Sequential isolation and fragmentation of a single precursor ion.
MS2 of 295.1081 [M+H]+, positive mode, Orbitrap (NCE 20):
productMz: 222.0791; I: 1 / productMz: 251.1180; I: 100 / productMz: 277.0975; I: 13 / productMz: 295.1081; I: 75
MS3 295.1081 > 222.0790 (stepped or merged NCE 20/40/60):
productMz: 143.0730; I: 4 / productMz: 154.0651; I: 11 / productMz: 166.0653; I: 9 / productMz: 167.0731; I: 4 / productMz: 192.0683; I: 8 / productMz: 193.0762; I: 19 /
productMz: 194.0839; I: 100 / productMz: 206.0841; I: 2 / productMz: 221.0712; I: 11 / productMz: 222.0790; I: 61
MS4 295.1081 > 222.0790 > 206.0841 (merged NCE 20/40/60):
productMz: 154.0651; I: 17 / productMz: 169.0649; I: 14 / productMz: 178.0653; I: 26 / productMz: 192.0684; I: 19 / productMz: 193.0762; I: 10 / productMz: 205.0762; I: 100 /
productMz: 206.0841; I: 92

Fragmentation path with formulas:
C17H15N2O3+ -(C3H5O2)-> C14H10N2O+ -(O)-> C14H10N2+
Formula: C17H14N2O3
Class: Quinolines and derivatives / Quinoline carboxylic acids
Smiles: CCn1cc(C(=O)O)c(=O)c2ccc(-c3ccncc3)cc21
Name: Rosoxacin
